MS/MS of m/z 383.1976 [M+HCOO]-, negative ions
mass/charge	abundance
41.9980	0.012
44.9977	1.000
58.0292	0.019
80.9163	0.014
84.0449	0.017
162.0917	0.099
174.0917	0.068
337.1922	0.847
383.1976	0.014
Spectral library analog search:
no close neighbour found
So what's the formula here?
C21H26N2O2
Fragmentation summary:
337.1922 C21H25N2O2-, 174.0917 C11H12NO-, 162.0917 C10H12NO-
What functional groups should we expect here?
amide, benzene ring
Annotated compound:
N,N'-bis(1-phenylethyl)pentanediamide
Give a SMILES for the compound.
C(C)(NC(=O)CCCC(=O)NC(C)c1ccccc1)c1ccccc1
MS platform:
Orbitrap ID-X
Collision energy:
stepped or merged NCE 15/20/60
